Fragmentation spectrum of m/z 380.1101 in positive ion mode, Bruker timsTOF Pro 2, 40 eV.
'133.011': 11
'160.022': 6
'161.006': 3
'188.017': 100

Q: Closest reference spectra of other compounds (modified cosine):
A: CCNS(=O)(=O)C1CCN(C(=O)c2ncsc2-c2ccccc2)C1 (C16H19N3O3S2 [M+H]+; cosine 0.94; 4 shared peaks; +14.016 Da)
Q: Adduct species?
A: [M+H]+
Q: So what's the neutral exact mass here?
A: 379.1024
Q: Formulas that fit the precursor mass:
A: C17H21N3O3S2 (+1.0 ppm), C16H18ClN5O4 (-5.0 ppm), C13H27ClFNO4S2 (-6.8 ppm); 132 CHNOPSFCl formulas within 10 ppm
Q: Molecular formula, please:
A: C17H21N3O3S2
Q: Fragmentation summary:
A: 188.017 C10H6NOS+; 160.022 C9H6NS+
Q: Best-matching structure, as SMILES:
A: CS(=O)(=O)NCC1CCCN(C(=O)c2ncsc2-c2ccccc2)C1
